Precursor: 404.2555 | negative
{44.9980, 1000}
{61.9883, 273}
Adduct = [M+HCOO]-
Neutral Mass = 359.2573
Formula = C21H33N3O2
Smiles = CC(C)N1CCN(c2ccc(C(=O)NCC3CCCCC3O)cc2)CC1
Instrument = Orbitrap ID-X
Collision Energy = 20% (normalized)
